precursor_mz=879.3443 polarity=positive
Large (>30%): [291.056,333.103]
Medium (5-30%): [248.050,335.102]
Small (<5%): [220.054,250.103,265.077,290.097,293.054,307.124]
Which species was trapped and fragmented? [2M+H]+. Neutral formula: C22H25N5O3S. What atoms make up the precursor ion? C44H51N10O6S2+. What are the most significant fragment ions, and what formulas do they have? 220.054 C10H10N3OS+. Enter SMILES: COc1ccc(-c2nnc(SCC(=O)NC(=O)NCc3ccccc3)n2C(C)C)cc1. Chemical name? 1-benzyl-3-(2-{[5-(4-methoxyphenyl)-4-(propan-2-yl)-4H-1,2,4-triazol-3-yl]sulfanyl}acetyl)urea. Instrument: Bruker timsTOF Pro 2. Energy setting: 60 eV. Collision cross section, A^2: 280.5.
